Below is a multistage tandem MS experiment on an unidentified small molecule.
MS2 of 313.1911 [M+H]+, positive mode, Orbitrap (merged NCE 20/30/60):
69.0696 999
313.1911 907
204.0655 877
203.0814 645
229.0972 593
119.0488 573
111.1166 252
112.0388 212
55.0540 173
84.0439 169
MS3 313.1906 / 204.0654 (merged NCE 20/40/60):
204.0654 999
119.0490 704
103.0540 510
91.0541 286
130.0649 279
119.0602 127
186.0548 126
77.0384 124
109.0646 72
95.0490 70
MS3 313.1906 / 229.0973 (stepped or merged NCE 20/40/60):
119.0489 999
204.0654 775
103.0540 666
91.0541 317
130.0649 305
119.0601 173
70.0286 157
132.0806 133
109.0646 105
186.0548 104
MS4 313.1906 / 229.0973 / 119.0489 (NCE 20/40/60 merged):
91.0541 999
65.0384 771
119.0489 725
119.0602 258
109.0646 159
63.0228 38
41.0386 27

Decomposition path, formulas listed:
C19H25N2O2+, minus C6H12 gives C13H13N2O2+, minus C5H6N2O gives C8H7O+
What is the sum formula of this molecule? C19H24N2O2
Write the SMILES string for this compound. Cc1ccc(-c2cc(C(=O)N3C(C)CC(C)CC3C)no2)cc1
